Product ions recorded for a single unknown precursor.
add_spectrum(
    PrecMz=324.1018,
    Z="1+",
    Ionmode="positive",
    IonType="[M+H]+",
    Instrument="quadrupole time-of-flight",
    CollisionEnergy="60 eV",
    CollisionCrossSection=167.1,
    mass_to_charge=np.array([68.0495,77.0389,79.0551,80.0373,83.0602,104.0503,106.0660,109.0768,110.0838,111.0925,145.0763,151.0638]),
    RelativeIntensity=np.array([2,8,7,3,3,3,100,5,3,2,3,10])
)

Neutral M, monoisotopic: 323.0940. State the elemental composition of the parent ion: C14H18N3O4S+. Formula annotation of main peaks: 151.0638 C8H9NO2+; 109.0768 C6H9N2+; 106.0660 C7H8N+; 79.0551 C6H7+; 77.0389 C6H5+. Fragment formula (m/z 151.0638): C8H9NO2+. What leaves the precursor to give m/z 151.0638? C6H9N2O2S. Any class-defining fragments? 77.0389 = phenyl. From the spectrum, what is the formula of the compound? C14H17N3O4S. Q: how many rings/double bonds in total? 8. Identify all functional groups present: carboxylic acid, aniline nitrogen, sulfonamide, benzene ring, imidazole. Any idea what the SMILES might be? CCn1cc(S(=O)(=O)Nc2cccc(CC(=O)O)c2)nc1C. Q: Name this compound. 2-[3-(1-ethyl-2-methyl-1H-imidazole-4-sulfonamido)phenyl]acetic acid.
